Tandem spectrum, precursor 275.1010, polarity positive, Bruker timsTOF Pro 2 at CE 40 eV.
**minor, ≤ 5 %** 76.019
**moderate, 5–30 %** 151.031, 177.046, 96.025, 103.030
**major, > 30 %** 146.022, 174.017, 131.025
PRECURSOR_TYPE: [M+H]+
Candidate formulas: C9H15ClN6O2 (-2.8 ppm), C12H13F3N2O2 (+3.0 ppm), C8H20Cl2N4O2 (-9.5 ppm); 28 CHNOPSFCl formulas within 10 ppm
Provide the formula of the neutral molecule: C12H13F3N2O2
Assigned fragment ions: 177.046 C9H6FN2O+, 174.017 C7H3F3NO+, 151.031 C7H4FN2O+, 146.022 C6H3F3N+
Enter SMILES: N1(C(=O)c2cccnc2C(F)(F)F)CCOCC1C
